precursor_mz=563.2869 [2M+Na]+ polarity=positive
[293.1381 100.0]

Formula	C15H18N4O
Fragments	293.1381 C15H18N4NaO+
Instrument	Bruker timsTOF Pro 2
Collision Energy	20 eV
Ccs	251.7
